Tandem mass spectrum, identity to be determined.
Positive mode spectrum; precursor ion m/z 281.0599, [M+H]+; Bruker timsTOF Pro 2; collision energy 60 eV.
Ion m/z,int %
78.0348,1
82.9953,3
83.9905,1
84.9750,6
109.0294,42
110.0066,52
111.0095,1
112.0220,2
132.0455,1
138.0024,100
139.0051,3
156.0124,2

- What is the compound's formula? C12H12N2O4S
- SMILES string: Cc1ccc(C(=O)NCCc2nc(C(=O)O)cs2)o1
- Which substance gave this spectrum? 2-{2-[(5-methylfuran-2-yl)formamido]ethyl}-1,3-thiazole-4-carboxylic acid
